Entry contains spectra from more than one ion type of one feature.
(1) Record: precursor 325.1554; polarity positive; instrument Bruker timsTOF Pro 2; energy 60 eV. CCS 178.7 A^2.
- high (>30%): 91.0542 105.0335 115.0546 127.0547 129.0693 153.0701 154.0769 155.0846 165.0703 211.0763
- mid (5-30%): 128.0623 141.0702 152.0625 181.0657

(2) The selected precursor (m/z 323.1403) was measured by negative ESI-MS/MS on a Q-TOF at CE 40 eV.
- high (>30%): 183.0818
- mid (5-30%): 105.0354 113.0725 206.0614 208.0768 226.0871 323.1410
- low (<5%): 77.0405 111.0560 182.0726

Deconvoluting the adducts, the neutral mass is 324.1481 from 325.1554 as [M+H]+; 324.1476 from 323.1403 as [M-H]-.
- Formula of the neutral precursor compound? C19H20N2O3
- Assign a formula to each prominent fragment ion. from the [M+H]+ precursor, 211.0763 C14H11O2+; 165.0703 C13H9+; 154.0769 C12H10+; 153.0701 C12H9+; 91.0542 C7H7+
- In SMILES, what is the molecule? O=C1CCC(NC(=O)c2cc(Cc3ccccc3)ccc2O)CN1
